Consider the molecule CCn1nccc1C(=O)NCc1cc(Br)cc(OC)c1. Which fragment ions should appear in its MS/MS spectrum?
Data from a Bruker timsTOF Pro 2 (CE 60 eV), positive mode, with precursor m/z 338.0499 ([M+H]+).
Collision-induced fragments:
m/z 198.976 (83) [C8H8BrO+], 168.966 (57) [C7H6Br+], 120.058 (35) [C6H6N3+], 95.025 (26) [C4H3N2O+], 91.055 (86) [C7H7+], 90.047 (100) [C7H6+], 89.040 (50) [C7H5+]
